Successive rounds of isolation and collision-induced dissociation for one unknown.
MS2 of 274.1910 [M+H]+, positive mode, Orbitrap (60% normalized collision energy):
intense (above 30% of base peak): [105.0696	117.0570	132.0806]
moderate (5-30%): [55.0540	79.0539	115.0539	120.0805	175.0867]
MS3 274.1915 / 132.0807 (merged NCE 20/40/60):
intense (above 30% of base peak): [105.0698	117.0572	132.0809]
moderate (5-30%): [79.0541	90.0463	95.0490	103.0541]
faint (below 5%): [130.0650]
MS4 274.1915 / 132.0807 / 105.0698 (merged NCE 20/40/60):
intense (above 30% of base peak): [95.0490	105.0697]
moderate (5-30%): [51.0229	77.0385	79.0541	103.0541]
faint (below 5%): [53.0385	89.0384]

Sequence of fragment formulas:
C16H24N3O+, minus C7H14N2O gives C9H10N+, minus CHN gives C8H9+
Q: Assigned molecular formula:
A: C16H23N3O
Q: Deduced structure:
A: O=C(NCc1ccc2c(c1)CNC2)NC1CCCCC1
